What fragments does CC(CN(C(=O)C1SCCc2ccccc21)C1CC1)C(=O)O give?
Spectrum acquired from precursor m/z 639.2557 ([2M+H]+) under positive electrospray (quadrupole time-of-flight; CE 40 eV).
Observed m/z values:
strong (>30%): 320.133 149.043 144.102
medium (5-30%): 302.120 126.090 149.050
CCS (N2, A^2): 227.4
